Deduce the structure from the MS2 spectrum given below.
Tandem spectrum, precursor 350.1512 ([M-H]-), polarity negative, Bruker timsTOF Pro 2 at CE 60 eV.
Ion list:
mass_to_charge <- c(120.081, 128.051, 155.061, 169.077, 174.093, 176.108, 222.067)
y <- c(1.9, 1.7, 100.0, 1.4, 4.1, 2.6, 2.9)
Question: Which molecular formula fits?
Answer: C20H21N3O3
Question: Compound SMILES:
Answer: O=C(O)C1CC2CCCCC2N1C(=O)c1cnc(-c2ccccc2)nc1
